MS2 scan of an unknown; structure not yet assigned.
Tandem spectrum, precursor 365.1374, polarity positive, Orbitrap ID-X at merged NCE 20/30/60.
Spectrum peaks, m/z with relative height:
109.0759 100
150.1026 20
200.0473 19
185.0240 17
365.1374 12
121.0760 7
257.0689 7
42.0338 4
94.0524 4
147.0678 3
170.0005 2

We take [M+H]+, so the intact neutral weighs 365.1374 - 1.0073 = 364.1301 Da.
Accurate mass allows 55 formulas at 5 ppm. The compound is C17H21ClN4O3 (-0.3 ppm, 9 rings plus double bonds).
Major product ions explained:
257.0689 C11H14ClN2O3+, loss of C6H8N2
200.0473 C9H11ClNO2+, loss of C8H11N3O
150.1026 C8H12N3+, loss of C9H10ClNO3
121.0760 C7H9N2+, loss of C10H13ClN2O3
109.0759 C6H9N2+, loss of C11H13ClN2O3
Substructure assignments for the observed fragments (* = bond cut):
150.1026 *CN1CCc2c(ncn2C)C1
121.0760 *CCc1c(C*)ncn1C
This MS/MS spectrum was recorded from COc1cc(OC)c(NC(=O)CN2CCc3c(ncn3C)C2)cc1Cl, which has the formula C17H21ClN4O3.
